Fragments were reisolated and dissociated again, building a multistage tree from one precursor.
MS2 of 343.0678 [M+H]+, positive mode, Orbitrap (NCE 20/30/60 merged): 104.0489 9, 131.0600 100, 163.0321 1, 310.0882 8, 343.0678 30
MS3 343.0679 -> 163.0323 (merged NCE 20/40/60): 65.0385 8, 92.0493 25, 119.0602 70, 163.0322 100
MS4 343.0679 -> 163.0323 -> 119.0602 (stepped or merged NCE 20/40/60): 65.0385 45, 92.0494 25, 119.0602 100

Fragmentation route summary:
C16H15N4OS2+ -(C8H8N2OS)-> C8H7N2S+ -(CS)-> C7H7N2+
formula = C16H14N4OS2
smiles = Cc1cc2c(=O)n(C)c(SCc3nc4ccccc4[nH]3)nc2s1
